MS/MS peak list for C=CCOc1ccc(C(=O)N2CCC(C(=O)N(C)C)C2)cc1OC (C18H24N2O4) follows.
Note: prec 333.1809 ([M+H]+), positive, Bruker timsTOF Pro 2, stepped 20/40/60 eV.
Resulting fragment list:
M/Z          Rel. Int.
=========================
191.0718     100
333.1815     14
122.0371     9
151.0403     8
103.0552     7
121.0294     5
135.0814     5
131.0504     5
163.0764     4
149.0244     4
91.0549      2
